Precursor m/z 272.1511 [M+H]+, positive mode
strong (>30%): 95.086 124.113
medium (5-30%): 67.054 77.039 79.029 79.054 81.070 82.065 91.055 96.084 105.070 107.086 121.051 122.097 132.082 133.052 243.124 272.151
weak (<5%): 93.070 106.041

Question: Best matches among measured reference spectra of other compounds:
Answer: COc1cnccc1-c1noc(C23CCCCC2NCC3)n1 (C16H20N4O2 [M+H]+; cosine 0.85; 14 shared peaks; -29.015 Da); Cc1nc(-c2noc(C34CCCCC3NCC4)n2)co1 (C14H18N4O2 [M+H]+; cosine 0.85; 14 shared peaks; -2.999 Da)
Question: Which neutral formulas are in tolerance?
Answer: C14H17N5O (+1.9 ppm), C14H25NS2 (+3.6 ppm), C8H19F2N5O3 (-6.5 ppm), C9H23FN3O3P (-8.4 ppm), C8H22ClN5O3 (+10.0 ppm); 14 CHNOPSFCl formulas within 10 ppm
Question: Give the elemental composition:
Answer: C14H17N5O
Question: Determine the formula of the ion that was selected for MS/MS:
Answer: C14H18N5O+
Question: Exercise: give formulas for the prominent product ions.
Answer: 243.124 C13H15N4O+, 124.113 C8H14N+, 122.097 C8H12N+, 121.051 C5H5N4+, 107.086 C8H11+, 95.086 C7H11+, 82.065 C5H8N+, 79.054 C6H7+
Question: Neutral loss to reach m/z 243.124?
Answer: CH3N
Question: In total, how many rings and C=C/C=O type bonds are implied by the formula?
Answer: 9
Question: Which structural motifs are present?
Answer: secondary amine; pyrrolidine; pyrimidine
Question: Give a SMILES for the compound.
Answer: c1cc(-c2noc(C34CCCCC3NCC4)n2)ncn1
Question: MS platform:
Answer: Bruker timsTOF Pro 2
Question: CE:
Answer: 40 eV
Question: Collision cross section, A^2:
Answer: 165.9
